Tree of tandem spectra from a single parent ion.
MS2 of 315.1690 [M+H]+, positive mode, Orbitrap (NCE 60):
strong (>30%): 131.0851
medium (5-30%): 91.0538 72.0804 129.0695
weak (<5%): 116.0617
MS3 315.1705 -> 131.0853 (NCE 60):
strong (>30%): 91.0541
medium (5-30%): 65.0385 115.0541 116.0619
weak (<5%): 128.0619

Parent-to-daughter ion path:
C18H23N2O3+ -(C8H12N2O3)-> C10H11+
FORMULA: C18H22N2O3
SMILES: CCCN(Cc1nc(C(=O)O)co1)C1CCc2ccccc2C1
